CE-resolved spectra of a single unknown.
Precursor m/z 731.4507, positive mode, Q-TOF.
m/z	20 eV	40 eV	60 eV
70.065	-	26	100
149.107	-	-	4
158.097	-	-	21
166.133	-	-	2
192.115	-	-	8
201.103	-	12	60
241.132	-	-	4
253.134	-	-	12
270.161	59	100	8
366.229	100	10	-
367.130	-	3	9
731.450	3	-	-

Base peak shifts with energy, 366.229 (C21H28N5O+) first, then 70.065 (C4H8N+) at the top of the ramp.
1. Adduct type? [2M+H]+
2. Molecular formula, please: C21H27N5O
3. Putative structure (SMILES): Cc1n[nH]c(C)c1C1CCCN1C(=O)NCCc1c[nH]c2c(C)cccc12
